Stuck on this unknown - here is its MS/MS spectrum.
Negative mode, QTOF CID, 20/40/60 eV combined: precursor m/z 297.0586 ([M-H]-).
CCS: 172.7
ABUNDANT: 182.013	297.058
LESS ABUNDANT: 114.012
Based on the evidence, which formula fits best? C12H15ClN4OS. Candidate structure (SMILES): CC(C)Cc1nnc(NC(=O)c2cc(Cl)cn2C)s1.
